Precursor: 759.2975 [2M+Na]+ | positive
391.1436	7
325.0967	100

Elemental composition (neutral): C21H21FN2O3. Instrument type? Bruker timsTOF Pro 2. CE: 60 eV. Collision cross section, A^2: 269.9.
